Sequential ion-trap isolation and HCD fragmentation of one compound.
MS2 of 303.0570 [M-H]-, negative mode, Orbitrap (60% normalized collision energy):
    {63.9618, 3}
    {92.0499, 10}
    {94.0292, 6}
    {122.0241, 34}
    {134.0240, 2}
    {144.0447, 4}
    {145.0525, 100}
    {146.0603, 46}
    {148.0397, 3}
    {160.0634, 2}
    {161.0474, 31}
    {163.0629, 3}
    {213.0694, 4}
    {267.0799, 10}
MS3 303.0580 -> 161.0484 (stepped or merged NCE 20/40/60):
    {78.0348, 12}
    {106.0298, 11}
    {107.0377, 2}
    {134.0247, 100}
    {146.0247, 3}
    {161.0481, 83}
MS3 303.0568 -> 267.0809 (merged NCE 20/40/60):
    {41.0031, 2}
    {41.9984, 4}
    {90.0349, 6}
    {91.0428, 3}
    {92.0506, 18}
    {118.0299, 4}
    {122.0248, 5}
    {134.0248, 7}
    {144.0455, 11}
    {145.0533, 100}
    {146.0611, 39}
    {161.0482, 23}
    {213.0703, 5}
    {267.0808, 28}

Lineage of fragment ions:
C12H16ClN2O3S- -(ClH)-> C12H15N2O3S-
- Elemental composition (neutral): C12H17ClN2O3S
- Top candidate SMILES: CC(C)NS(=O)(=O)c1ccc(NC(=O)C(C)Cl)cc1
